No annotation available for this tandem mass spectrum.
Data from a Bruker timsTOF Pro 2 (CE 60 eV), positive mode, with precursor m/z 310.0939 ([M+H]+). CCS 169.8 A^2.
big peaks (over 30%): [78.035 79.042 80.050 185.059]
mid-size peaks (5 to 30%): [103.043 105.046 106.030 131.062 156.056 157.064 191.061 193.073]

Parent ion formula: C15H12N5O3+
Which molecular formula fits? C15H11N5O3
Which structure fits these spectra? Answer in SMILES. [O-][N+](=O)c1ccc(-n2nccc2NC(=O)c2cccnc2)cc1
